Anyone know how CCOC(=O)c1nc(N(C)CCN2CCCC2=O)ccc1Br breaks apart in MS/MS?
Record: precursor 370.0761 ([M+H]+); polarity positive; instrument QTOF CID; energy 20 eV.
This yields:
m/z:112.0760; relInt:303; id:C6H10NO+ | m/z:240.9976; relInt:288; id:C9H10BrN2O+ | m/z:256.9926; relInt:53; id:C9H10BrN2O2+ | m/z:280.0445; relInt:161; id:C12H15BrN3+ | m/z:285.0239; relInt:134; id:C11H14BrN2O2+ | m/z:296.0388; relInt:92; id:C12H15BrN3O+ | m/z:324.0342; relInt:498; id:C13H15BrN3O2+ | m/z:370.0765; relInt:999; id:C15H21BrN3O3+
CCS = 172.8
